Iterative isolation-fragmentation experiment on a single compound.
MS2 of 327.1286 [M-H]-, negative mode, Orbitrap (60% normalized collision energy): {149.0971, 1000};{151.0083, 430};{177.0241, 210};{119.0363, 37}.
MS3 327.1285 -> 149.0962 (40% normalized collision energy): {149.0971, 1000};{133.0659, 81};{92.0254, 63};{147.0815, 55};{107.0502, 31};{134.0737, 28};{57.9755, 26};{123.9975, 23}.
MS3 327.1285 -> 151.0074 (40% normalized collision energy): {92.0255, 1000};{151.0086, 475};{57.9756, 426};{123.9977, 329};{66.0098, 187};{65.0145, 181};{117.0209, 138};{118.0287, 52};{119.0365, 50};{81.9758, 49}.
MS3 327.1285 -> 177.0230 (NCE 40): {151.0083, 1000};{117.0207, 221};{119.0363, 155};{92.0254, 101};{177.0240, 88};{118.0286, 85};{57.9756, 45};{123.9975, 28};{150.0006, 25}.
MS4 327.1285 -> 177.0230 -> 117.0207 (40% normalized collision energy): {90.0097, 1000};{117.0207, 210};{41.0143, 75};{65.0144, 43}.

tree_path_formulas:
C17H19N4OS- -(C7H6N4S)-> C10H13O-
C17H19N4OS- -(C12H16O)-> C5H3N4S-
C17H19N4OS- -(C10H14O)-> C7H5N4S- -(C2H4S)-> C5HN4-
formula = C17H20N4OS
smiles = Cc1ccc(C(C)C)c(OCCSc2ncnc3nc[nH]c23)c1
